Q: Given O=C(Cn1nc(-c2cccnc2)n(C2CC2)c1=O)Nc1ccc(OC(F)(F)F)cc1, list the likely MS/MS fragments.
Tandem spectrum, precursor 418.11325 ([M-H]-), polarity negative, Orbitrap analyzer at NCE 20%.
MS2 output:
over 30% | 258.02459; 418.11257 [C19H15F3N5O3-]
5 to 30% | 231.03756
up to 5% | 172.08717; 215.09276 [C11H11N4O-]; 375.10638
